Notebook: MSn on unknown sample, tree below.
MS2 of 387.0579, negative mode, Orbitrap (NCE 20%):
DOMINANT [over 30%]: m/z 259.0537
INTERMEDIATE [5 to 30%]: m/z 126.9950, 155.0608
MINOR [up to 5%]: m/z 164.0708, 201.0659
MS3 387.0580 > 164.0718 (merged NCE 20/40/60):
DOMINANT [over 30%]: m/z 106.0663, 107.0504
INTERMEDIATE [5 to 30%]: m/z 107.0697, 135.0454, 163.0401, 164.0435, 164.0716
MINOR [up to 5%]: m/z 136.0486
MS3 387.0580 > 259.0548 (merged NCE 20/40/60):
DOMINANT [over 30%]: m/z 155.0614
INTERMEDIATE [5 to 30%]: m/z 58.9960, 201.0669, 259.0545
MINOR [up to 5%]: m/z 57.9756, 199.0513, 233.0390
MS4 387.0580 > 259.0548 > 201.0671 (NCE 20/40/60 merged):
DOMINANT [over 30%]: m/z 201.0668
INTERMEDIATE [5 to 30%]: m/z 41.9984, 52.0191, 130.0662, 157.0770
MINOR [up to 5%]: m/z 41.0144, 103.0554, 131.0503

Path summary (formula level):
C19H16ClN2O3S- -(C6H5ClO)-> C13H11N2O2S- -(C2H2S)-> C11H9N2O2-
Question: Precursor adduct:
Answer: [M-H]-
Question: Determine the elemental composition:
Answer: C19H17ClN2O3S
Question: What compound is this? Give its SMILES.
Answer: O=c1[nH]c(SCCOc2ccc(Cl)cc2)nc(O)c1Cc1ccccc1
